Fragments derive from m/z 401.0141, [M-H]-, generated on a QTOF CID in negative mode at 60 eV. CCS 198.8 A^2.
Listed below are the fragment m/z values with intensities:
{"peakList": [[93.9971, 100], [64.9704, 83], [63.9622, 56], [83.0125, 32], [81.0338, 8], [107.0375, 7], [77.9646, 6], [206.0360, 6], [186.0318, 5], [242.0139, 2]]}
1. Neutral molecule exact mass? 402.0208
2. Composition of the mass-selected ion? C16H15Cl2N2O4S-
3. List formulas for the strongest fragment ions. 93.9971 CH4NO2S-, 81.0338 C5H5O-, 77.9646 NO2S-, 64.9704 HO2S-, 63.9622 O2S-
4. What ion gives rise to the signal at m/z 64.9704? HO2S-
5. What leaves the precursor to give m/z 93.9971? C15H11Cl2NO2
6. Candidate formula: C16H16Cl2N2O4S
7. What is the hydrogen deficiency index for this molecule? 9
8. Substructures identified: amide, sulfonamide, benzene ring, furan, aryl chloride
9. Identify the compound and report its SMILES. CNS(=O)(=O)c1cc(C(=O)N2CCc3c(Cl)cc(Cl)cc3C2)c(C)o1
